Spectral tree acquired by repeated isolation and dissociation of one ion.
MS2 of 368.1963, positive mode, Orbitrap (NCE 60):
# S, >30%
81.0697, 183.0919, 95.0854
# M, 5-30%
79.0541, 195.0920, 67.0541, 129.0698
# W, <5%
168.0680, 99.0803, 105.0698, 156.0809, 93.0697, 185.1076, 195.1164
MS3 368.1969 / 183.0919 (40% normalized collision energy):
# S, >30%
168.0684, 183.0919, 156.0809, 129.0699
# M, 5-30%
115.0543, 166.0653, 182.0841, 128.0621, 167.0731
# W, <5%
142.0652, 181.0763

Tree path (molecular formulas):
C21H26N3O3+, minus C9H15NO3 gives C12H11N2+
Adduct: [M+H]+
Formula: C21H25N3O3
Smiles: Cc1nc(C)c(-c2ccc(C3CCC(CC(=O)O)CC3)cc2)nc1C(N)=O
